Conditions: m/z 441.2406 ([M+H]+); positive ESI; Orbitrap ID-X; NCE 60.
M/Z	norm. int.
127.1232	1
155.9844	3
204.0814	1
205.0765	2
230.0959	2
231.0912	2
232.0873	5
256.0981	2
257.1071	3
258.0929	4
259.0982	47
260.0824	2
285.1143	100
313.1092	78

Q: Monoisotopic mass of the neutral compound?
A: 440.2325
Q: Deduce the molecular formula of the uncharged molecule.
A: C26H28N6O
Q: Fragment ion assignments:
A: 313.1092 C19H13N4O+; 285.1143 C18H13N4+; 232.0873 C15H10N3+
Q: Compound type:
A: Benzopyrazoles / Indazoles
Q: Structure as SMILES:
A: CC(C)N1CCN(Cc2cnc(-c3cc(-c4cccc5[nH]ccc45)cc4[nH]ncc34)o2)CC1
Q: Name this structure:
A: nemiralisib
